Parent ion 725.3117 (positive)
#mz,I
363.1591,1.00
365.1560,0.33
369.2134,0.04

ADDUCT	[2M+H]+
FORMULA	C18H23ClN4O2
INSTRUMENT	Bruker timsTOF Pro 2
COLLISION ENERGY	20 eV
CCS	265.9
